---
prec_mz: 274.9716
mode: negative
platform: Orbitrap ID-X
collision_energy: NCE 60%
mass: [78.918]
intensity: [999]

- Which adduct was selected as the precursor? [M-H]-
- Calculate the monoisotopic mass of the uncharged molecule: 275.9786
- Which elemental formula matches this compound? C13H9BrO2
- Structure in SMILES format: c1(-c2cccc(Br)c2)ccc(C(=O)O)cc1
